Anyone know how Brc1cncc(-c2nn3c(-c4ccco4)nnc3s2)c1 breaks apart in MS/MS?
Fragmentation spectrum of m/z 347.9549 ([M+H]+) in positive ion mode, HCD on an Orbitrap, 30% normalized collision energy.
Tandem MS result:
44.9793 3
94.0285 41
152.0036 10
196.9583 9
199.9162 7
269.0365 6 C12H7N5OS+
288.9723 2
347.9546 100 C12H7BrN5OS+
